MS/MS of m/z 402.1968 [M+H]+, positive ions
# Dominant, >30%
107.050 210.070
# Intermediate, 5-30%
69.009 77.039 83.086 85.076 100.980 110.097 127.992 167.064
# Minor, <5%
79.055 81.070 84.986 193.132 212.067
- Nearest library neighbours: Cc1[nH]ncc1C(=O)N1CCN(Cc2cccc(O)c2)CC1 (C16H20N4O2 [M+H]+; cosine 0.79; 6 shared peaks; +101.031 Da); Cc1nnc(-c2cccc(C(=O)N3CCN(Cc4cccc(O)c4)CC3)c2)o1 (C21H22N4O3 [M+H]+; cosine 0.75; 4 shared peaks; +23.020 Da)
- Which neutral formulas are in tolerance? C20H27N5O2S (+2.4 ppm), C17H31N5O2S2 (-6.0 ppm), C13H30ClFN7O2P (+6.0 ppm), C12H26ClF2N9O2 (+7.3 ppm); 84 CHNOPSFCl formulas within 10 ppm
- So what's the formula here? C20H27N5O2S
- Telltale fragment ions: 77.039 = phenyl
- In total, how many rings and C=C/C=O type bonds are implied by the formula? 10
- Predicted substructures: phenol, tertiary amine, urea, benzene ring, piperazine
- Please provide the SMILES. O=C(Nc1nnc(C2CCCCC2)s1)N1CCN(Cc2cccc(O)c2)CC1
- Which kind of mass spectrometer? Bruker timsTOF Pro 2
- Which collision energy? 60 eV
- Collision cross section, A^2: 212.4
